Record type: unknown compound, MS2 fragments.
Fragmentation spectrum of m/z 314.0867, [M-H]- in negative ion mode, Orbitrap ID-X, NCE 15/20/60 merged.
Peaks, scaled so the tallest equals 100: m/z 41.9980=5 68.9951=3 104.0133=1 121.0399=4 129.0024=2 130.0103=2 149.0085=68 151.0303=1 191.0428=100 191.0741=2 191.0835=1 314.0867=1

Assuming [M-H]-, subtracting the adduct gives 314.0867 + 1.0073 = 315.0940 Da for the neutral.
Against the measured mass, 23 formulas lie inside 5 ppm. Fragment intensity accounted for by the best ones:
C12H12F3N5O2 -1.1 ppm, 99%
C15H11F2N5O +2.6 ppm, 97%
C9H13F4N5O3 -4.7 ppm, 98%
Although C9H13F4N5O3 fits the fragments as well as C12H12F3N5O2 does, the formula is C12H12F3N5O2 (-1.1 ppm, RDBE 8).
Main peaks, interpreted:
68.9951 CF3-, loss of C11H11N5O2
41.9980 CNO-, loss of C11H11F3N4O; cyanate
Assigned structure CC(C(=O)Nc1cnn(C)c1)n1nc(C(F)(F)F)ccc1=O; molecular formula C12H12F3N5O2.
